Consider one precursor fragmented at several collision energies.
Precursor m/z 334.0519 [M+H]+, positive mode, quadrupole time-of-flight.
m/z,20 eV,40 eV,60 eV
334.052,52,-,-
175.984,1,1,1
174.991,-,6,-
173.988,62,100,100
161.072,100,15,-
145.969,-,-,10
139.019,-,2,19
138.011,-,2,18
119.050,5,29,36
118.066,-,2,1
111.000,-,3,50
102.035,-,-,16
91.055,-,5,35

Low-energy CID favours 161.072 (C9H9N2O+), whereas high-energy CID favours 173.988 (C7H6Cl2N+).
Fragments: 173.988 C7H6Cl2N+, 161.072 C9H9N2O+, 138.011 C7H5ClN+, 111.000 C6H4Cl+, 102.035 C7H4N+, 91.055 C7H7+
Formula: C16H13Cl2N3O
Smiles: c1cccc(C)c1-c1nnc(CNc2cc(Cl)ccc2Cl)o1
Name: 2,5-dichloro-N-{[5-(2-methylphenyl)-1,3,4-oxadiazol-2-yl]methyl}aniline
